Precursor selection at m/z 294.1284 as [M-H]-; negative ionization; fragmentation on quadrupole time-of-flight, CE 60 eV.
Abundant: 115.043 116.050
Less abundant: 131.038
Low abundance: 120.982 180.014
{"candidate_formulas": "C12H15F2N7 (-0.1 ppm), C14H21N3O2S (+0.8 ppm), C16H22ClNO2 (+6.0 ppm), C10H17N9S (+9.9 ppm); 24 CHNOPSFCl formulas within 10 ppm", "formula": "C14H21N3O2S", "precursor_ion": "C14H20N3O2S-", "smiles": "CCC(N)(CC)CNS(=O)(=O)c1ccc(CC#N)cc1"}
